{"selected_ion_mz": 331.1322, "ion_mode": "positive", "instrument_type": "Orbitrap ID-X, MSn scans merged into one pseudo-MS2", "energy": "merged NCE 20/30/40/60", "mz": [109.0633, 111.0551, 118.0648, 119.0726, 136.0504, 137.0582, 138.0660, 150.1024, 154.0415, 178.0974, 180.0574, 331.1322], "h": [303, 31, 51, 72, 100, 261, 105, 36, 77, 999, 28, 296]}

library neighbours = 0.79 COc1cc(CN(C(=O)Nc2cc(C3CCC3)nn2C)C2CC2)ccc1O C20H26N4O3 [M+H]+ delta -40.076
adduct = [M+H]+
neutral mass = 330.1247
formula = C17H19ClN4O
precursor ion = C17H20ClN4O+
fragments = 178.0974 C9H12N3O+; 154.0415 C8H9ClN+; 138.0660 C6H8N3O+; 136.0504 C6H6N3O+; 109.0633 C5H7N3+
smiles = O=c1c(N2CCN(c3ccccc3Cl)CC2)nccn1C1CC1
